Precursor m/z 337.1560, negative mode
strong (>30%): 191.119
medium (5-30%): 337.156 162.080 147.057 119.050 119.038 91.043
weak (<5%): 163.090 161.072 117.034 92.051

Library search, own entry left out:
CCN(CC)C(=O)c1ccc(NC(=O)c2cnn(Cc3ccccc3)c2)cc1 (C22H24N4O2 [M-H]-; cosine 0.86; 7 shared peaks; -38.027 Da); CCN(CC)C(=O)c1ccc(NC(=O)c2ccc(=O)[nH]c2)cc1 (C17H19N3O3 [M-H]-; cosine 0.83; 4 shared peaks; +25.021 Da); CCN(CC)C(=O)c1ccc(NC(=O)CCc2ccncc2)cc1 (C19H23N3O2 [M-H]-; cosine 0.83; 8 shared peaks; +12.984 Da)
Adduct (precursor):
[M-H]-
Formulas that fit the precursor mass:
C20H22N2O3 (+0.7 ppm), C13H27FN4OS2 (+6.6 ppm), C15H28F2N2S2 (-8.6 ppm); 44 CHNOPSFCl formulas within 10 ppm
Q: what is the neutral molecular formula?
C20H22N2O3
Ion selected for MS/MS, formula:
C20H21N2O3-
Predicted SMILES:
CCN(CC)C(=O)c1ccc(NC(=O)C2Cc3ccccc3O2)cc1
Instrument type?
Bruker timsTOF Pro 2
Collision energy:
20/40/60 eV combined
CCS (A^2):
194.8
